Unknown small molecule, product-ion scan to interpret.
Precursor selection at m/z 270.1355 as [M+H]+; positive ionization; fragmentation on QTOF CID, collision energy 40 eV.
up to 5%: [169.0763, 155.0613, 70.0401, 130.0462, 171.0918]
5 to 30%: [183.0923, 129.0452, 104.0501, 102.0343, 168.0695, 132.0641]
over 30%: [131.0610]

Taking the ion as [M+H]+, the neutral mass is 270.1355 - 1.0073 = 269.1282 Da.
The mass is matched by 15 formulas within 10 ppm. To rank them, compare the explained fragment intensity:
C14H15N5O +2.1 ppm, 95%
C11H16FN5O2 -2.2 ppm, 84%
C12H20N3O2P -4.1 ppm, 70%
C6H17ClFN9 +1.0 ppm, 65%
Fragment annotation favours C14H15N5O, with a +2.1 ppm error and RDBE of 10.
Explained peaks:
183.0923 C12H11N2+, loss of C2H5N3O
131.0610 C8H7N2+, loss of C6H9N3O
129.0452 C8H5N2+, loss of C6H11N3O
104.0501 C7H6N+, loss of C7H10N4O
102.0343 C7H4N+, loss of C7H12N4O
Structure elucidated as N#Cc1ccc(N2CCC(O)(Cn3ccnn3)C2)cc1; its formula is C14H15N5O.
Any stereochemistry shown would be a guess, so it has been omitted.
